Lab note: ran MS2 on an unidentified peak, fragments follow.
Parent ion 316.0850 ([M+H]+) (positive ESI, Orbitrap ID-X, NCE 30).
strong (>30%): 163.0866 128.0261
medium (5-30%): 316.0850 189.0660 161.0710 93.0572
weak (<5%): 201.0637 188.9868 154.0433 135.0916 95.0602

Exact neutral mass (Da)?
315.0775
Report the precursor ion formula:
C16H15ClN3O2+
Identify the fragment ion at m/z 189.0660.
C10H9N2O2+
Empirical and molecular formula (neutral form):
C16H14ClN3O2
DBE:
11
Detected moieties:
lactam, urea, benzene ring, aryl chloride
Any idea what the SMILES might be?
CN1C(=O)Cc2cc(NC(=O)Nc3cccc(Cl)c3)ccc21
